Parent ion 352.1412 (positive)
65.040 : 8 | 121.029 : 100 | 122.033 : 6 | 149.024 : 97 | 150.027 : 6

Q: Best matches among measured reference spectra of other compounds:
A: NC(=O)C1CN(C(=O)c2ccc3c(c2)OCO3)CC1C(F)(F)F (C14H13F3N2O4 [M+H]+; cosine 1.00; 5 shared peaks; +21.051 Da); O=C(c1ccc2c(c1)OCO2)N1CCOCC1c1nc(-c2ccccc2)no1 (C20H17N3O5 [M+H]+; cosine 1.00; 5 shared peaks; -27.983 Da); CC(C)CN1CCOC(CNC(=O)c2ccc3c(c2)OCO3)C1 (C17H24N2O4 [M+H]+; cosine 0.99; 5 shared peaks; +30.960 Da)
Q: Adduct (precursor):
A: [M+H]+
Q: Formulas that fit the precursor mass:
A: C18H17N5O3 (+2.2 ppm), C10H18F5N5O3 (+2.7 ppm), C17H22ClN3O3 (-3.0 ppm), C11H25F3N3O2PS (-5.1 ppm); 65 CHNOPSFCl formulas within 10 ppm
Q: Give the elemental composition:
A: C18H17N5O3
Q: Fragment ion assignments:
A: 149.024 C8H5O3+; 121.029 C7H5O2+; 65.040 C5H5+
Q: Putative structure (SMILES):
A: CC(C)n1nnnc1-c1ccccc1NC(=O)c1ccc2c(c1)OCO2
Q: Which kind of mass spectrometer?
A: Bruker timsTOF Pro 2
Q: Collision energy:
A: 60 eV
Q: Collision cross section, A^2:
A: 183.0
